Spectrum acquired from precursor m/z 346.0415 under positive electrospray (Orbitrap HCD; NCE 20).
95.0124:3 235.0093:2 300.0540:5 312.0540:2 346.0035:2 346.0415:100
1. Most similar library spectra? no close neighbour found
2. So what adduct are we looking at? [M+H]+
3. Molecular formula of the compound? C16H12ClN3O2S
4. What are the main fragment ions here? 300.0540 C15H11ClN3O2+
5. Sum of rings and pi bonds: 12
6. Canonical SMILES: O=C(Nc1c2c(nn1-c1cccc(Cl)c1)CSC2)c1ccco1
